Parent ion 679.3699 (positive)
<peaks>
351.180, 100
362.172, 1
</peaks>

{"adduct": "[2M+Na]+", "formula": "C18H24N4O2", "precursor_ion": "C36H48N8NaO4+", "instrument": "Bruker timsTOF Pro 2", "collision_energy": "20/40/60 eV combined", "ccs": "257.3"}
